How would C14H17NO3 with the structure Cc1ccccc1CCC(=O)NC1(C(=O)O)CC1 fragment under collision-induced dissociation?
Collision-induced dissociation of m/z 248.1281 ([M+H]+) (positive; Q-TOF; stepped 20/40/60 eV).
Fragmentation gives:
[72.044,0.03 77.040,0.22 80.049,0.02 92.025,0.13 96.080,0.02 135.044,1.00 136.053,0.05 152.073,0.02 248.130,0.20]
Ion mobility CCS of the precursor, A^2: 155.3
